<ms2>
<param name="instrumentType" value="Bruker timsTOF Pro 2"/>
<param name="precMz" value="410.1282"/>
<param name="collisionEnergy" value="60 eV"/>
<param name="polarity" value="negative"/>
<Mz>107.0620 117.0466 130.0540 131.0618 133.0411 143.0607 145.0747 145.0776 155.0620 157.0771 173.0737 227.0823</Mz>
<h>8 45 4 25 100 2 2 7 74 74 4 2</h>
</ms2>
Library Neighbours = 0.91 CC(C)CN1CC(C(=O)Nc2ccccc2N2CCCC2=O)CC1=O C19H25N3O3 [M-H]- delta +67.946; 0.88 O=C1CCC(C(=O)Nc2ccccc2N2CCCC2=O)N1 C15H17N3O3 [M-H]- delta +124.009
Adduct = [M-H]-
Neutral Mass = 411.1350
Candidate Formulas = C22H22ClN3O3 (+1.2 ppm), C19H23ClFN3O4 (-1.5 ppm), C17H23Cl2N7O (+3.3 ppm), C16H24ClF2N3O5 (-4.3 ppm), C23H25NO2S2 (+6.8 ppm); 165 CHNOPSFCl formulas within 10 ppm
Formula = C22H22ClN3O3
Fragments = 157.0771 C10H9N2-, 155.0620 C10H7N2-, 145.0776 C9H9N2-, 133.0411 C7H5N2O-, 131.0618 C8H7N2-, 130.0540 C8H6N2-, 117.0466 C7H5N2-, 107.0620 C6H7N2-
Groups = amide; lactam; benzene ring; aryl chloride
Smiles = O=C(Nc1ccccc1N1CCCC1=O)C1CC(=O)N(Cc2ccccc2Cl)C1
